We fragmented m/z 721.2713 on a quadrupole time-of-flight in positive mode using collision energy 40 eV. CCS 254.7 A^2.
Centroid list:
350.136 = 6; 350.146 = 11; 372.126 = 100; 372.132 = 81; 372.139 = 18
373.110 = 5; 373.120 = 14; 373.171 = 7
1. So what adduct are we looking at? [2M+Na]+
2. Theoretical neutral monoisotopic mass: 349.1402
3. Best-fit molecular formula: C18H18F3N3O
